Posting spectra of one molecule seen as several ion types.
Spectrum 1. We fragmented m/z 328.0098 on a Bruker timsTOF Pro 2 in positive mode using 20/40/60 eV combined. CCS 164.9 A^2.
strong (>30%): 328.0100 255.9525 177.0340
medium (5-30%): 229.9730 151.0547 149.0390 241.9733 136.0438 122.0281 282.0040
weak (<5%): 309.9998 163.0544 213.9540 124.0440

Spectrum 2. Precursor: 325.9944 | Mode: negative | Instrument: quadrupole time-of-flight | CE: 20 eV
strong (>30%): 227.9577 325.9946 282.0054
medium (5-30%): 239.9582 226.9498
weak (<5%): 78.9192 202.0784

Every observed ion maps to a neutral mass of 327.0025 from 328.0098 as [M+H]+; 327.0017 from 325.9944 as [M-H]-.
- Neutral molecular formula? C12H11BrFN3O2
- Note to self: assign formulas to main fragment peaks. from the [M+H]+ precursor, 282.0040 C11H10BrFN3+; 255.9525 C8H4BrFN3O+; 241.9733 C8H6BrFN3+; 229.9730 C7H6BrFN3+; 136.0438 C7H5FN2+
- Tentative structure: O=C(CC1COC1)Nc1nc2cc(Br)c(F)cc2[nH]1
